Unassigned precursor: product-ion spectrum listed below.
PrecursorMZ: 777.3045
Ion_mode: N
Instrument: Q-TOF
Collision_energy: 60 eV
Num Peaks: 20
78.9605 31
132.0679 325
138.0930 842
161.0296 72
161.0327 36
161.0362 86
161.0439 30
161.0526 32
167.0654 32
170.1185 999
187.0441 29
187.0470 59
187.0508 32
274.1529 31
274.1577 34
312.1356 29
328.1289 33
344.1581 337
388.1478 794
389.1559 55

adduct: [2M-H]-
neutral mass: 389.1562
precursor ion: C34H43F6N6O8-
fragments: 170.1185 C9H16NO2-, 161.0526 C9H6FN2-
formula: C17H22F3N3O4
rdbe: 7
groups: carboxylic acid, amide, methoxy, pyridine, piperidine, trifluoromethyl
smiles: n1cccc(C(F)(F)F)c1N1CCCC(C(=O)N(CCOC)CC(=O)O)C1
name: 2-[N-(2-methoxyethyl)-1-{1-[3-(trifluoromethyl)pyridin-2-yl]piperidin-3-yl}formamido]acetic acid
